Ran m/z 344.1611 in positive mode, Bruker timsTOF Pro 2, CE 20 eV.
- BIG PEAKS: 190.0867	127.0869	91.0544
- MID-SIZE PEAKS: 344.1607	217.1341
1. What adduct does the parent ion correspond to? [M+H]+
2. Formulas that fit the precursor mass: C18H21N3O4 (+1.8 ppm), C16H26NO5P (-3.0 ppm), C15H22F5NO2 (-9.5 ppm); 50 CHNOPSFCl formulas within 10 ppm
3. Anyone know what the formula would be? C18H21N3O4
4. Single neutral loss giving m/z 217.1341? C5H5NO3
5. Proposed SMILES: c1(CN2C(=O)COCC2C(=O)N(C)Cc2cc(C)on2)ccccc1
